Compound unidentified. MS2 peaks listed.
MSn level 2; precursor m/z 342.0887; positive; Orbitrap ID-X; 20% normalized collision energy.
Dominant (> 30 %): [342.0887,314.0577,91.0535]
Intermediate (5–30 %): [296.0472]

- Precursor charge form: [M+H]+
- Neutral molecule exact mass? 341.0819
- What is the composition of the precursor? C19H17ClNO3+
- Major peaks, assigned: 314.0577 C17H13ClNO3+, 296.0472 C17H11ClNO2+, 91.0535 C7H7+
- Give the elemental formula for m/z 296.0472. C17H11ClNO2+
- Hallmark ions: 91.0535 = benzyl/tropylium
- Formula: C19H16ClNO3
- Groups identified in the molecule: ester; benzene ring; pyridine; aryl chloride
- Putative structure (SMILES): CCOC(=O)c1cnc2cc(Cl)ccc2c1OCc1ccccc1
